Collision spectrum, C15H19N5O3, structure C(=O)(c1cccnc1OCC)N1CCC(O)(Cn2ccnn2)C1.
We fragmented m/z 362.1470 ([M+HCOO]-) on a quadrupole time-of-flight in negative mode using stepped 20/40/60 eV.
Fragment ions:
362.1488:9 233.0937:74 205.0607:14 187.0505:100 159.0634:6 133.0399:48 132.0312:14 110.0248:6 103.0298:14 94.0284:5 71.0136:5 68.0250:20
